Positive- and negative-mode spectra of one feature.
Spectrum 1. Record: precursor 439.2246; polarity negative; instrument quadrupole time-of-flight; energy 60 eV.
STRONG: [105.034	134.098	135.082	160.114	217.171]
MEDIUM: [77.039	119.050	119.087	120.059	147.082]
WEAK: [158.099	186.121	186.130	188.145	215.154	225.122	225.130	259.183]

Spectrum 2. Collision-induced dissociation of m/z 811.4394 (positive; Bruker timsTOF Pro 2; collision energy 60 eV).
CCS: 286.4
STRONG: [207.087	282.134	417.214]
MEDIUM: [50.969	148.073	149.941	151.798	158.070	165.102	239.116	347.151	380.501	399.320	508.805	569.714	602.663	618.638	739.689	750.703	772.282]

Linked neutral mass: 394.2264 from 439.2246 as [M+HCOO]-, 394.2251 from 811.4394 as [2M+Na]+
{"formula": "C24H30N2O3", "fragments": "from the [2M+Na]+ precursor, 417.214 C24H30N2NaO3+; 239.116 C13H16N2NaO+; 165.102 C9H13N2O+; 148.073 C7H11NNaO+", "smiles": "CC(=O)N1CCC(NC(=O)C(Oc2cccc(C(C)C)c2)c2ccccc2)CC1"}
